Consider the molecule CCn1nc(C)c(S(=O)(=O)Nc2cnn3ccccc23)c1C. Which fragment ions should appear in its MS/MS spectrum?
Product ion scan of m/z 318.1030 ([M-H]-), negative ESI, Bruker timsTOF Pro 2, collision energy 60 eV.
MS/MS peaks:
m/z 94.055 intensité 18 / m/z 95.062 intensité 35 / m/z 123.093 intensité 100
Ion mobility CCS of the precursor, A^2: 171.9
